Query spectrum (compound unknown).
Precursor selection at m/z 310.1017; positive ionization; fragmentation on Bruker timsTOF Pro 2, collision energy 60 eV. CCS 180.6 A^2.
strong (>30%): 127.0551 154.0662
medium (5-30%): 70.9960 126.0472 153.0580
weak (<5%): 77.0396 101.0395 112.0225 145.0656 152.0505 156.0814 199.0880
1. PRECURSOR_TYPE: [M+H]+
2. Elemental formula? C17H15N3OS
3. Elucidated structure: Cc1nc(CNC(=O)c2cncc(-c3ccccc3)c2)cs1
